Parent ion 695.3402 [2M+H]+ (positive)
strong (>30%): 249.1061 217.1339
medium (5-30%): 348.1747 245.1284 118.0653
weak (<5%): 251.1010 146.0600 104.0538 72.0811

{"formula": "C18H25N3O2S", "smiles": "C1CN(C(=O)Cc2ccc(NCC(=O)N(C)C3CC3)cc2)CCS1", "instrument": "Bruker timsTOF Pro 2", "collision_energy": "60 eV", "ccs": "269.3"}
